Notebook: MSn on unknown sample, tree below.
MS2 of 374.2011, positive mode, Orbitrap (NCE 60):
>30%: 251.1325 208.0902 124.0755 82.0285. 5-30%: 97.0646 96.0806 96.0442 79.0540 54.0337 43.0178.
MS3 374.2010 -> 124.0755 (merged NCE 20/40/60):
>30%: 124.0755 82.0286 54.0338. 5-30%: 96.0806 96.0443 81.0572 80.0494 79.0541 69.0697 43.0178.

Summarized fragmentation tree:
C19H28N5OS+ -(C12H18N4S)-> C7H10NO+
{"adduct": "[M+H]+", "formula": "C19H27N5OS", "smiles": "CSc1nc(C2CC2)cc(N2CCN(Cc3ncoc3C(C)C)CC2)n1"}
